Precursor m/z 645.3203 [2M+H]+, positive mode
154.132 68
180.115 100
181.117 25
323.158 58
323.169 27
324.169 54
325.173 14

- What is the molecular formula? C14H22N6OS
- In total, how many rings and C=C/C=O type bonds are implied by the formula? 7
- Output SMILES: Cc1nn(C(C)C)c(C)c1NC(=O)Nc1nnc(C(C)C)s1
- Record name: 1-[3,5-dimethyl-1-(propan-2-yl)-1H-pyrazol-4-yl]-3-[5-(propan-2-yl)-1,3,4-thiadiazol-2-yl]urea
- Instrument: Bruker timsTOF Pro 2
- Which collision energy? 40 eV
- CCS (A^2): 257.9
